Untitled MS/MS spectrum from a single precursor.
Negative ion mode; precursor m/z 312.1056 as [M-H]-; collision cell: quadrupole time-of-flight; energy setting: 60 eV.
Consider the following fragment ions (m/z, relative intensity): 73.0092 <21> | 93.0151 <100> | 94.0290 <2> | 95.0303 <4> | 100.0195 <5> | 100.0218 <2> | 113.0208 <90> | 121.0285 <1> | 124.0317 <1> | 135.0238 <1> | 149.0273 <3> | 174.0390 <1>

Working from [M-H]-: M = 312.1056 + 1.0073 = 313.1129 Da.
Considering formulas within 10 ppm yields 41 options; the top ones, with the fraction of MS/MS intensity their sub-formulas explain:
C15H17F2NO4 +1.0 ppm, 98%
C13H14F3N5O -6.9 ppm, 100%
C11H13F2N7O2 +9.6 ppm, 100%
Candidates C15H17F2NO4 and C13H14F3N5O explain the spectrum equally; C15H17F2NO4 is correct (+1.0 ppm, RDBE 7).
Formulas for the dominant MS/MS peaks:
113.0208 C6H3F2-, loss of C9H13NO4
95.0303 C6H4F-, loss of C9H12FNO4
93.0151 C6H2F-, loss of C9H14FNO4
Bond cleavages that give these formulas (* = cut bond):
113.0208 *c1cccc(F)c1F
Annotation: C(CC(=O)O)N(Cc1cccc(F)c1F)C(=O)C1CCCO1, C15H17F2NO4
